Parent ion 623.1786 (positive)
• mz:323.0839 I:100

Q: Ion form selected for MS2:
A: [2M+Na]+
Q: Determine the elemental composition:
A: C13H17FN2O3S
Q: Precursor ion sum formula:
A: C26H34F2N4NaO6S2+
Q: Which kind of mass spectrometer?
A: Bruker timsTOF Pro 2
Q: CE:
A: 20/40/60 eV combined
Q: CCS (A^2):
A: 245.6
